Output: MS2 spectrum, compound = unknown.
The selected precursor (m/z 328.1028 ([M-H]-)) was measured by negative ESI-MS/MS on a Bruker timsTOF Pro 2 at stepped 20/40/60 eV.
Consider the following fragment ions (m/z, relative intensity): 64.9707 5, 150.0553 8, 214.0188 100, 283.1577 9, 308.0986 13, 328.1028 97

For [M-H]- the neutral molecule weighs 328.1028 + 1.0073 = 329.1101.
Candidates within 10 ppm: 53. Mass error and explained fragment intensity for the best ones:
C13H14F3N5O2 +0.4 ppm, 90%
C15H20FNO4S +1.1 ppm, 94%
C8H15ClF3N9 +3.0 ppm, 90%
A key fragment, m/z 64.9707, matches HO2S- derived from C15H20FNO4S and has no counterpart in C13H14F3N5O2.
Assigned: C15H20FNO4S; ppm error +1.1; rings + double bonds 6.
Fragment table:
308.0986 C15H18NO4S-, loss of hydrogen fluoride (FH)
214.0188 C8H8NO4S-, loss of C7H11F
150.0553 C8H8NO2-, loss of C7H11FO2S
64.9707 HO2S-, loss of C15H18FNO2
Likely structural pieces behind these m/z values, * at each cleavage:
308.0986 *CC1CCCC1CS(=O)(=O)NCc1ccc2c(c1)OCO2
214.0188 *S(=O)(=O)NCc1ccc2c(c1)OCO2
150.0553 *NCc1ccc2c(c1)OCO2
The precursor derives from rac-N-[(1,3-dioxaindan-5-yl)methyl]-1-[(1R,2R)-2-(fluoromethyl)cyclopentyl]methanesulfonamide (C15H20FNO4S), SMILES O=S(=O)(CC1CCCC1CF)NCc1ccc2c(c1)OCO2.
